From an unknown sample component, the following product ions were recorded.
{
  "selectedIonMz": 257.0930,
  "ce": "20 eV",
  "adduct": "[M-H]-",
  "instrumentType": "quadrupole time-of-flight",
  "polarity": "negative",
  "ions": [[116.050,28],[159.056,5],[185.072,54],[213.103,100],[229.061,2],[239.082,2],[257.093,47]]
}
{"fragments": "213.103 C13H13N2O-, 185.072 C11H9N2O-, 159.056 C9H7N2O-, 116.050 C8H6N-", "neutral_losses": "CO2 (carbon dioxide) to 213.103", "formula": "C14H14N2O3", "smiles": "O=C(NC1(C(=O)O)CCC1)c1cc2ccccc2[nH]1"}
